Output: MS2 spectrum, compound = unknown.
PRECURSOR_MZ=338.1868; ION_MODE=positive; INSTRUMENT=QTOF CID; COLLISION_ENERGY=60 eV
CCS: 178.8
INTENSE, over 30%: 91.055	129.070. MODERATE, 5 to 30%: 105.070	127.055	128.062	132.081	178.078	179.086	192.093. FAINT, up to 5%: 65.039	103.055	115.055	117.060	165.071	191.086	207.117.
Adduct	[M+H]+
Neutral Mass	337.1790
Precursor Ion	C20H24N3O2+
Fragments	132.081 C9H10N+, 129.070 C10H9+, 91.055 C7H7+
Diagnostic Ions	91.055 = benzyl/tropylium
Formula	C20H23N3O2
Rdbe	11
Groups	amide, urea, benzene ring
Smiles	NC(=O)NCCC(=O)N1CCc2ccccc2C1Cc1ccccc1
